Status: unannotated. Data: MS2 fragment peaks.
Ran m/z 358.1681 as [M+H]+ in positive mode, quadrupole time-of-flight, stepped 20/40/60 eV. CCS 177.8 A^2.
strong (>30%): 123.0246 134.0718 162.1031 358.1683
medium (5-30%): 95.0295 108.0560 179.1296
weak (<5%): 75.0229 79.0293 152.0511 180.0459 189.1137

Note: [M+H]+ assumed; M = 358.1681 - 1.0073 = 357.1608 Da.
Mass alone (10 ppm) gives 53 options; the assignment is C18H20FN5O2, error +2.0 ppm, RDBE 11.
Main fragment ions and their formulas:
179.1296 C9H15N4+, loss of C9H6FNO2
162.1031 C9H12N3+, loss of C9H9FN2O2
134.0718 C7H8N3+, loss of C11H13FN2O2
123.0246 C7H4FO+, loss of C11H17N5O
108.0560 C5H6N3+, loss of C13H15FN2O2
95.0295 C6H4F+, loss of C12H17N5O2
79.0293 C4H3N2+, loss of C14H18FN3O2
Fragment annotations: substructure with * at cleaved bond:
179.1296 *NC1CCCN(c2ncccn2)C1
162.1031 *C1CCCN(c2ncccn2)C1
123.0246 *C(=O)c1ccc(F)cc1
95.0295 *c1ccc(F)cc1
Answer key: 2-[(4-fluorophenyl)formamido]-N-[1-(pyrimidin-2-yl)piperidin-3-yl]acetamide (C18H20FN5O2); SMILES O=C(CNC(=O)c1ccc(F)cc1)NC1CCCN(c2ncccn2)C1
